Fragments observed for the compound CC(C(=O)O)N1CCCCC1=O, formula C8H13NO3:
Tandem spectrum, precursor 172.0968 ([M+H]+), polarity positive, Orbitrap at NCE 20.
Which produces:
98.0961,8% <C6H12N+>; 126.0910,100% <C7H12NO+>; 154.0860,10% <C8H12NO2+>; 172.0967,7% <C8H14NO3+>
